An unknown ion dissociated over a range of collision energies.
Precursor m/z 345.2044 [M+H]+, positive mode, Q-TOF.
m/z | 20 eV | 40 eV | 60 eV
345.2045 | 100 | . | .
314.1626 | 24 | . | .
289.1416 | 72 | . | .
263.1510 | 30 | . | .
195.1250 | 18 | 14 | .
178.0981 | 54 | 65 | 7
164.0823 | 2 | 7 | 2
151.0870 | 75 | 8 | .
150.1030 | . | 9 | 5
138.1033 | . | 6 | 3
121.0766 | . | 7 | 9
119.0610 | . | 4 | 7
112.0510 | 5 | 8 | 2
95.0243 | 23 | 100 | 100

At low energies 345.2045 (C17H25N6O2+) dominates the spectrum; 95.0243 (C4H3N2O+) does so at high energies.
{"fragments": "314.1626 C16H20N5O2+, 289.1416 C13H17N6O2+, 263.1510 C13H19N4O2+, 195.1250 C9H15N4O+, 178.0981 C9H12N3O+, 151.0870 C8H11N2O+, 95.0243 C4H3N2O+", "formula": "C17H24N6O2", "smiles": "C1(c2ccnn2C)C(NC(=O)c2cnn(C(C)(C)C)c2)CC(=O)N1C", "name": "1-tert-butyl-N-[(2R,3R)-1-methyl-2-(1-methyl-1H-pyrazol-5-yl)-5-oxopyrrolidin-3-yl]-1H-pyrazole-4-carboxamide"}
